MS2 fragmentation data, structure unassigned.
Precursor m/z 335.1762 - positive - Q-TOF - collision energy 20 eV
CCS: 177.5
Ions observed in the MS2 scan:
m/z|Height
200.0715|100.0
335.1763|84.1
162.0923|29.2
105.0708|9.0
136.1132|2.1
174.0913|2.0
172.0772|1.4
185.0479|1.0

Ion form [M+H]+; neutral M computed as 335.1762 - 1.0073 = 334.1689.
40 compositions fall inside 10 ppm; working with C21H22N2O2 (+2.4 ppm; RDBE 12).
What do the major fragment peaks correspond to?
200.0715 C12H10NO2+, loss of C9H13N
162.0923 C10H12NO+, loss of C11H11NO
105.0708 C8H9+, loss of C13H14N2O2
Explained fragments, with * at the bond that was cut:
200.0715 *C(=O)c1c[nH]cc1-c1ccccc1OC
162.0923 *C(=O)N(C)CCc1ccccc1
105.0708 *CCc1ccccc1
It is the C21H22N2O2 compound drawn as COc1ccccc1-c1c[nH]cc1C(=O)N(C)CCc1ccccc1.
